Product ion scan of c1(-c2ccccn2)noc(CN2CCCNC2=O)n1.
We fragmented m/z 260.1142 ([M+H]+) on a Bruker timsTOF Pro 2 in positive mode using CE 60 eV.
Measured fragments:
```
Peak: 70.0654 / 12
Peak: 78.0341 / 100
Peak: 84.0466 / 3
Peak: 101.0717 / 7
Peak: 105.0457 / 46
Peak: 113.0703 / 12
Peak: 120.0552 / 4
```
CCS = 159.1
